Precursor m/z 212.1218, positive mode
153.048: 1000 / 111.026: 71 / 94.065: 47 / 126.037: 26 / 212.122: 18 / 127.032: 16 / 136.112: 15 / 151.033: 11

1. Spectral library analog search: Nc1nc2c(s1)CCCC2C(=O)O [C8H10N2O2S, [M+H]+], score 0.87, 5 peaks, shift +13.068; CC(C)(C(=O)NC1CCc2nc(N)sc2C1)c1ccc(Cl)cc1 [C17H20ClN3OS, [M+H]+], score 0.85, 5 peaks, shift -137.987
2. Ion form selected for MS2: [M+H]+
3. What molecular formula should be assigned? C10H17N3S
4. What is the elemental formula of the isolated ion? C10H18N3S+
5. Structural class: Organic nitrogen compounds > Organonitrogen compounds > Amines
6. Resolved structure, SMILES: CCCNC1CCc2nc(N)sc2C1
7. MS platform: Orbitrap ID-X
8. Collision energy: 30% (normalized)
